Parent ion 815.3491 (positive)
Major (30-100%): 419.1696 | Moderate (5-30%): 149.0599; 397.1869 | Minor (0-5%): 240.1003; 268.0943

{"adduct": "[2M+Na]+", "formula": "C21H24N4O4", "fragments": "149.0599 C9H9O2+", "smiles": "O=C(c1ccccc1OCC)N1CCCC1c1nc(-c2coc(CCC)n2)no1", "instrument": "Bruker timsTOF Pro 2", "collision_energy": "stepped 20/40/60 eV", "ccs": "266.0"}
